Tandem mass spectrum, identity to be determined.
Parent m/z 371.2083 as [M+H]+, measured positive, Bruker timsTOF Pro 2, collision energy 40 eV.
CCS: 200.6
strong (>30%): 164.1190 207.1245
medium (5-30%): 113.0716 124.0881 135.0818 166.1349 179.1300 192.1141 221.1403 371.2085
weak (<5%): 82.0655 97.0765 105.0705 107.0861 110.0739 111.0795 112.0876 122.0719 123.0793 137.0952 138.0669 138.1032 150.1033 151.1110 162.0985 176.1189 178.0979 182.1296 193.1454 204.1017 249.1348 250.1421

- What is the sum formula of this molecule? C20H26N4O3
- Proposed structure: Cc1cc(N2CCCC(NC(=O)COc3ccc(C)c(C)c3)C2=O)n(C)n1
